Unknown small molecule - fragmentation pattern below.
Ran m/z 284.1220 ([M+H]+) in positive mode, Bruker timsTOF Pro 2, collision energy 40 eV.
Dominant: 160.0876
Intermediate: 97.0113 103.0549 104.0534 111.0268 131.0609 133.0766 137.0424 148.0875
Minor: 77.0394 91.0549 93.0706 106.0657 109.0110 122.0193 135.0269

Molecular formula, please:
C16H17N3S
Connectivity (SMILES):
Cc1cc(C)c(C#N)c(N2CCc3sccc3C2C)n1
